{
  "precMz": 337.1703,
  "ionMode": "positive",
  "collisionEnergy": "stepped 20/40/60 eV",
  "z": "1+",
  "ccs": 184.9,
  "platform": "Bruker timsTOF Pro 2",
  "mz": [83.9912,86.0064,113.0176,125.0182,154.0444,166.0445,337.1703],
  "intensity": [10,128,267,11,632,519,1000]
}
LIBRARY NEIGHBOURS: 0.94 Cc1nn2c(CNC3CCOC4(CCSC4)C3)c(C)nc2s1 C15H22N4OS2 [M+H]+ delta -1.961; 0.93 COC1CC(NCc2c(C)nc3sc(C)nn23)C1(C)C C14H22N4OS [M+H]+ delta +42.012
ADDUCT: [M+H]+
FORMULA: C16H24N4O2S
FRAGMENTS: 166.0445 C7H8N3S+, 154.0444 C6H8N3S+
SMILES: Cc1nn2c(CNC3CCOC4(CCOCC4)C3)c(C)nc2s1
